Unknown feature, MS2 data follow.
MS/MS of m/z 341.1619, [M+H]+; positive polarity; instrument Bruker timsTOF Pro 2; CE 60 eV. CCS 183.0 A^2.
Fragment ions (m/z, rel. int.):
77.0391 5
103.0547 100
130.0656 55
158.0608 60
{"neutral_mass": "340.1535", "diagnostic_ions": "77.0391 = phenyl", "formula": "C18H20N4O3", "smiles": "COC1CC(c2nnc(C)o2)N(C(=O)c2cc3ccc(C)cc3[nH]2)C1", "name": "2-[(2R,4R)-4-methoxy-2-(5-methyl-1,3,4-oxadiazol-2-yl)pyrrolidine-1-carbonyl]-6-methyl-1H-indole"}
